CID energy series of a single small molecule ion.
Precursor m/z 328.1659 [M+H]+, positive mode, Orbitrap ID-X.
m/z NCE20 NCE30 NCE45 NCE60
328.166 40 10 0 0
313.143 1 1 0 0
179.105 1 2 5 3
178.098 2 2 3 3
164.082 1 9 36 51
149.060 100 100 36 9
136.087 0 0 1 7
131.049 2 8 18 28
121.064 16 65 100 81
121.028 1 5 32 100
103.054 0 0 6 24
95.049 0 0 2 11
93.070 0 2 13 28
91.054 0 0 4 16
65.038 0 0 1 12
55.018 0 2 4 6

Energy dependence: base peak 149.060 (C9H9O2+) at low CE -> 121.028 (C7H5O2+) at high CE.
{"fragments": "164.082 C8H10N3O+; 149.060 C9H9O2+; 131.049 C9H7O+; 121.064 C8H9O+; 121.028 C7H5O2+; 103.054 C8H7+; 95.049 C6H7O+; 93.070 C7H9+", "formula": "C18H21N3O3", "smiles": "CCOc1ccccc1C(=O)N1CCN(C)c2nc(OC)ccc21"}
